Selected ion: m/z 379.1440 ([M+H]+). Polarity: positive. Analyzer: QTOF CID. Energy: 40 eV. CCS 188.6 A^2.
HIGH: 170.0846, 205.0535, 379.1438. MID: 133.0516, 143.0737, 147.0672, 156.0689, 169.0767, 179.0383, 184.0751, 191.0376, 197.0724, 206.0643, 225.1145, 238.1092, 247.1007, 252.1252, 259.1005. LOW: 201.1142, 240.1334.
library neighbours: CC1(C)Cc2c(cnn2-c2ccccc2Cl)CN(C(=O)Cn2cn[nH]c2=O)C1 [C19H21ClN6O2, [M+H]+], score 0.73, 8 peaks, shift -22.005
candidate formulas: C17H28ClO5P (+1.2 ppm), C20H19ClN6 (+2.0 ppm), C12H22F4N4O3S (+4.9 ppm); 120 CHNOPSFCl formulas within 10 ppm
formula: C20H19ClN6
fragments: 259.1005 C15H16ClN2+, 252.1252 C14H14N5+, 247.1007 C14H16ClN2+, 205.0535 C11H10ClN2+, 191.0376 C10H8ClN2+, 170.0846 C11H10N2+, 156.0689 C10H8N2+, 147.0672 C7H7N4+
smiles: CC1(C)Cc2c(cnn2-c2ccccc2Cl)CN(c2ccnc(C#N)n2)C1
